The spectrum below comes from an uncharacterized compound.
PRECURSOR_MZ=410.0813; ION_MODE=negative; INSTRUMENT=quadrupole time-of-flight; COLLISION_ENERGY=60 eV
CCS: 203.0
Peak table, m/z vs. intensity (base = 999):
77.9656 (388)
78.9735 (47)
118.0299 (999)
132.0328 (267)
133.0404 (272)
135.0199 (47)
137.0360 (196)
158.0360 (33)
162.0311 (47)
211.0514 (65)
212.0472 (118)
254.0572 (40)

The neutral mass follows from [M-H]- as 410.0813 + 1.0073 = 411.0886 Da.
Neutral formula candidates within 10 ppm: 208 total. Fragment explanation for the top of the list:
C18H19F2N3O2S2 -0.2 ppm, 100%
C14H15F5N5O2P +0.5 ppm, 100%
C18H19FNO7P +0.6 ppm, 100%
C20H17N3O5S -0.8 ppm, 100%
C15H18ClN7O3S +1.3 ppm, 100%
Equal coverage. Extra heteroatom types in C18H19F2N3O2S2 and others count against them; C20H17N3O5S stands (-0.8 ppm, RDBE 14).
Diagnostic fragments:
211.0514 C12H7N2O2-, loss of C8H9NO3S
133.0404 C7H5N2O-, loss of C13H11NO4S
132.0328 C7H4N2O-, loss of C13H12NO4S
78.9735 HNO2S-, loss of C20H15N2O3
77.9656 NO2S-, loss of C20H16N2O3
ID: Cc1oc(S(N)(=O)=O)cc1-c1nc(-c2ccccc2OCc2ccccc2)no1  FORMULA: C20H17N3O5S
